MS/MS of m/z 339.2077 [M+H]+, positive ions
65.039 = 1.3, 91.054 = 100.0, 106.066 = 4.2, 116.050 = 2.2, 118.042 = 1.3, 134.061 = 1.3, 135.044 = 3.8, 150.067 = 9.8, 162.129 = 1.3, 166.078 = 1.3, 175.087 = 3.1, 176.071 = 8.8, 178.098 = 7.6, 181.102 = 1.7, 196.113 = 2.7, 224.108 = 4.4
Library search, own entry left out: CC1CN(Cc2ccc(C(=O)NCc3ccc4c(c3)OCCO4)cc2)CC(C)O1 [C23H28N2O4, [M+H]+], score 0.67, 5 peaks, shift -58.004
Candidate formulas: C21H26N2O2 (+2.9 ppm), C16H32FO4P (-5.3 ppm), C18H30N2O2S (-7.0 ppm); 29 CHNOPSFCl formulas within 10 ppm
Identify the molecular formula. C21H26N2O2
Which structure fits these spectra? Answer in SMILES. CCC(C)N(Cc1ccccc1)C(=O)c1ccc(CNC(C)=O)cc1
Instrument: Bruker timsTOF Pro 2
Which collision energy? 40 eV
Collision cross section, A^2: 184.9
